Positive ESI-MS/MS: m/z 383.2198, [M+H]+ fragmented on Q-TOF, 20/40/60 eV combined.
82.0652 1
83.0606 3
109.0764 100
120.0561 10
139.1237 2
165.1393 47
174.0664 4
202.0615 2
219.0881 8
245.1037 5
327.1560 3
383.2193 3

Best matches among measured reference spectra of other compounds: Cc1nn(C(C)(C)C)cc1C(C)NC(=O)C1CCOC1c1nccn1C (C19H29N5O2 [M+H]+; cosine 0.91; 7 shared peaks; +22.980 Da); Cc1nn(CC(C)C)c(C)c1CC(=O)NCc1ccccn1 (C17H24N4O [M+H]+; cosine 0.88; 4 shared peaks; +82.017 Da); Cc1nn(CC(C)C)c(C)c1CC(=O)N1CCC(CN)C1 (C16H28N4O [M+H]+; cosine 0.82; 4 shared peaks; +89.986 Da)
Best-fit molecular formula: C20H26N6O2
Precursor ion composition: C20H27N6O2+
Best-matching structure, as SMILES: Cc1nn(C(C)(C)C)cc1C(C)NC(=O)CCc1nc(-c2ccccn2)no1
Putative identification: N-[1-(1-tert-butyl-3-methyl-1H-pyrazol-4-yl)ethyl]-3-[3-(pyridin-2-yl)-1,2,4-oxadiazol-5-yl]propanamide
